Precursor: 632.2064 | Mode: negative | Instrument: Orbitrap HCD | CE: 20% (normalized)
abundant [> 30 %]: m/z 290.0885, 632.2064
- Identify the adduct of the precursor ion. [M-H]-
- MolecularFormula: C23H39NO19
- Can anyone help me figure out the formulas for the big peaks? 290.0885 C11H16NO8-
- Interpret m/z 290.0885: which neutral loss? C12H22O11
- Structure, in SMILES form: CC(=O)NC1C(O)CC(OC2C(O)C(CO)OC(OC(C(O)CO)C(O)C(O)C=O)C2O)(C(=O)O)OC1C(O)C(O)CO
- What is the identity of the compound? 3'-Sialyllactose
